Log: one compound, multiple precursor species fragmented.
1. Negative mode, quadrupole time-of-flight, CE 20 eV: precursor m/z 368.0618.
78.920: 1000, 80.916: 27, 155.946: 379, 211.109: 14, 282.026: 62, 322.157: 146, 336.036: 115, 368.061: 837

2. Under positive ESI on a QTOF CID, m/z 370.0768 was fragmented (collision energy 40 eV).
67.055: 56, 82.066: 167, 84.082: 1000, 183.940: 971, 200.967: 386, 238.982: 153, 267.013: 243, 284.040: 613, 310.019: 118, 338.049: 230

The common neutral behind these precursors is 369.0691 from 368.0618 as [M-H]-, 369.0695 from 370.0768 as [M+H]+.
formula	C15H20BrN3O3
fragments	from the [M+H]+ precursor, 284.040 C11H15BrN3O+, 267.013 C11H12BrN2O+, 200.967 C6H6BrN2O+, 183.940 C6H3BrNO+, 84.082 C5H10N+
smiles	COCCC(=O)N1CCC(NC(=O)c2ccncc2Br)CC1
